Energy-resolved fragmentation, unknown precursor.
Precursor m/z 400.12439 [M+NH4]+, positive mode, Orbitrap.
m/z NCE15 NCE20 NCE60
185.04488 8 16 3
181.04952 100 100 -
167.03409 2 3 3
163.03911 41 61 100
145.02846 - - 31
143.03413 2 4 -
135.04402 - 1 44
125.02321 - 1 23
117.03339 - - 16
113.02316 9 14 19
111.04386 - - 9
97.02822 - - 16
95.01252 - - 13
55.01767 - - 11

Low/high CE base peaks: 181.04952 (C9H9O4+) / 163.03911 (C9H7O3+).
1. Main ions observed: 185.04488 C8H9O5+, 181.04952 C9H9O4+, 163.03911 C9H7O3+, 145.02846 C9H5O2+, 135.04402 C8H7O2+, 125.02321 C6H5O3+, 117.03339 C8H5O+, 113.02316 C5H5O3+
2. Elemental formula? C17H18O10
3. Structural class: Phenylpropanoids and polyketides > Cinnamic acids and derivatives > Hydroxycinnamic acids and derivatives
4. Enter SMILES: O=C(C=Cc1ccc(O)c(O)c1)OC1C(O)C=C(C(=O)O)OC1C(O)CO
